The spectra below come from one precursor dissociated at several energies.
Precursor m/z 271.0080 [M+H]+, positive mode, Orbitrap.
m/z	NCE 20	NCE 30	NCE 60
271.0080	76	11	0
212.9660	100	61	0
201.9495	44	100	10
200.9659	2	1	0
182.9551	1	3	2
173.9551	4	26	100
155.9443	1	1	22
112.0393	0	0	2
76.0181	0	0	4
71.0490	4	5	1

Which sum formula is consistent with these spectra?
C10H11BrN2O2
Enter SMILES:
OCC1CN(C(=O)c2ccc(Br)cn2)C1
